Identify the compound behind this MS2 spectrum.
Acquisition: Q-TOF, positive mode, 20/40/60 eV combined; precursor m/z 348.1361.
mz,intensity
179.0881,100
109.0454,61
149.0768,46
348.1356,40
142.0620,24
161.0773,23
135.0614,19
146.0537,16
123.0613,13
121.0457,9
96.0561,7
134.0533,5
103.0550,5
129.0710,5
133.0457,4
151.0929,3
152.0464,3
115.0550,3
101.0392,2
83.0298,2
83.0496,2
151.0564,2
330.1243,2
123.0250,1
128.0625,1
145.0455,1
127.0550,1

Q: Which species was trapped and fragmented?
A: [M+H]+
Q: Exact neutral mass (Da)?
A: 347.1281
Q: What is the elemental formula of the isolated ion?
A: C17H19FN3O4+
Q: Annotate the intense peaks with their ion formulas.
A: 179.0881 C11H12FO+, 149.0768 C10H10F+, 109.0454 C7H6F+
Q: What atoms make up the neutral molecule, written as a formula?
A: C17H18FN3O4
Q: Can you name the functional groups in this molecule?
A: carboxylic acid, amide, benzene ring, pyrazole, aryl fluoride
Q: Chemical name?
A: 2-{3-[4-(3-fluorophenyl)oxane-4-amido]-1H-pyrazol-1-yl}acetic acid
Q: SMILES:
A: n1c(NC(=O)C2(c3cccc(F)c3)CCOCC2)ccn1CC(=O)O
